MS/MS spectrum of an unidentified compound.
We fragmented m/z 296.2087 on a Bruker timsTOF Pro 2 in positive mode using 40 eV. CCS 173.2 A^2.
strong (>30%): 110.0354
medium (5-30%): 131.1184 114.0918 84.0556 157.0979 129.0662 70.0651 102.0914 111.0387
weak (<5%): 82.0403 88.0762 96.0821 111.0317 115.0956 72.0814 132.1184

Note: [M+H]+ assumed; M = 296.2087 - 1.0073 = 295.2014 Da.
7 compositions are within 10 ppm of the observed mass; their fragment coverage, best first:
C14H25N5O2 +2.0 ppm, 96%
C9H26ClN9 +4.9 ppm, 80%
C11H26FN5O3 -1.8 ppm, 36%
C12H30N3O3P -3.6 ppm, 35%
C11H29N5O2S -9.4 ppm, 34%
C9H26ClN9 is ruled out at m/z 157.0979, a fragment that C14H25N5O2 explains as C7H13N2O2+.
Formula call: C14H25N5O2 | +2.0 ppm | RDBE 5
Assign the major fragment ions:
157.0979 C7H13N2O2+, loss of C7H13N3
131.1184 C6H15N2O+, loss of C8H11N3O
129.0662 C5H9N2O2+, loss of C9H17N3
114.0918 C6H12NO+, loss of C8H14N4O
110.0354 C4H4N3O+, loss of C10H22N2O
102.0914 C5H12NO+, loss of C9H14N4O
84.0556 C3H6N3+, loss of C11H20N2O2
82.0403 C3H4N3+, loss of C11H22N2O2
70.0651 C4H8N+, loss of C10H18N4O2
Identified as CC(C)(C)n1nccc1NC(=O)NCC1CNCCCO1 (molecular formula C14H25N5O2).
